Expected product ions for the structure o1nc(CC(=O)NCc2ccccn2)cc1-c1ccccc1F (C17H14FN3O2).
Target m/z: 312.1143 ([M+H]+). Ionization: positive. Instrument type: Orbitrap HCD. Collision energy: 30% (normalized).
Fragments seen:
>30% at m/z 109.0759 / 204.0456.
5-30% at m/z 110.0599 / 312.1144.
<5% at m/z 131.0603 / 294.1039.
